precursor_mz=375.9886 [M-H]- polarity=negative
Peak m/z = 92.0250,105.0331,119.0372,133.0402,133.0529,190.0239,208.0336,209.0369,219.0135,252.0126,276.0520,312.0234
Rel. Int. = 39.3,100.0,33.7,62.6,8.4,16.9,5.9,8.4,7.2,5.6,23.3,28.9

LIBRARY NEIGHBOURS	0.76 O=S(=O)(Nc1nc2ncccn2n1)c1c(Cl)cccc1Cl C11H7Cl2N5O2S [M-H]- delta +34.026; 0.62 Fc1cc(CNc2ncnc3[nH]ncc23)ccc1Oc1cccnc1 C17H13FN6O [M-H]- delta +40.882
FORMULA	C12H7ClF3N5O2S
RDBE	10
SMILES	O=S(=O)(Nc1nc2ncccn2n1)c1c(Cl)cccc1C(F)(F)F
INSTRUMENT	Bruker timsTOF Pro 2
COLLISION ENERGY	40 eV
CCS	170.8
